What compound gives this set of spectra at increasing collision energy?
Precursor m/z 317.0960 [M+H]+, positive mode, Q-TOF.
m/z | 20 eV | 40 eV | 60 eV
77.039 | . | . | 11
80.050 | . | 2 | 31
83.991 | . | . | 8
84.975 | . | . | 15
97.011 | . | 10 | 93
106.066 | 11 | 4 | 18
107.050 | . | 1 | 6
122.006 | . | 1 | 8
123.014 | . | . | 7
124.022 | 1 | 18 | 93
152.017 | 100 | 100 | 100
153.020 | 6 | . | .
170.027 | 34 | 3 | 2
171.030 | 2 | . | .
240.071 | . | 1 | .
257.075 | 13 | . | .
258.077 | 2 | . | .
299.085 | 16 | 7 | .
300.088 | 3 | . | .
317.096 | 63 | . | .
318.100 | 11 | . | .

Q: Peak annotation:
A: 299.085 C16H15N2O2S+; 257.075 C14H13N2OS+; 152.017 C7H6NOS+; 124.022 C6H6NS+; 106.066 C7H8N+; 77.039 C6H5+
Q: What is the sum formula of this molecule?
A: C16H16N2O3S
Q: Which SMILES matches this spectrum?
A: O=C(O)CCc1ccc(NC(=O)c2csc(C3CC3)n2)cc1
Q: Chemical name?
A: 3-[4-(2-cyclopropyl-1,3-thiazole-4-amido)phenyl]propanoic acid
